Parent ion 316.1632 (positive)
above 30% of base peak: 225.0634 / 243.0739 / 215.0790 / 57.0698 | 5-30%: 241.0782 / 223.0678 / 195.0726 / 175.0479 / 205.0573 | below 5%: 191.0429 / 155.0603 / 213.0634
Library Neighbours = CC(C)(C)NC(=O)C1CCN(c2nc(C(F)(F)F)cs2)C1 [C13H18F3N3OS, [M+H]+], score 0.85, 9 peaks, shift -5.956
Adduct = [M+H]+
Candidate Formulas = C15H20F3N3O (+0.2 ppm), C11H26ClN3O5 (-0.6 ppm), C17H24ClF2N (-1.9 ppm), C11H22N7O2P (-4.2 ppm); 15 CHNOPSFCl formulas within 5 ppm
Formula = C15H20F3N3O
Precursor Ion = C15H21F3N3O+
Smiles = CC(C)(C)NC(=O)C1CCN(c2cccc(C(F)(F)F)n2)C1
Instrument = Orbitrap ID-X
Collision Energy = NCE 60%
